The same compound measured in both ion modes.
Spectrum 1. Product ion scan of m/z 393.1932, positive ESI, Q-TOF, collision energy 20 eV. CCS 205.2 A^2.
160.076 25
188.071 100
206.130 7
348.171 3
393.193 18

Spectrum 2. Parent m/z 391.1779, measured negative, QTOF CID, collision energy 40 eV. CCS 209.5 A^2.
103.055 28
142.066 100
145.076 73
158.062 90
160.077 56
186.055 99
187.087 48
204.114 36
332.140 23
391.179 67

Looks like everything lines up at 392.1859 from 393.1932 as [M+H]+, 392.1852 from 391.1779 as [M-H]- neutral.
Q: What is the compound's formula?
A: C22H24N4O3
Q: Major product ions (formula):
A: from the [M+H]+ precursor, 348.171 C21H22N3O2+, 206.130 C11H16N3O+, 188.071 C11H10NO2+, 160.076 C10H10NO+
Q: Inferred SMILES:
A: NC(=O)CN1CCc2ccc(NC(=O)CN3CCc4ccccc4C3=O)cc2C1
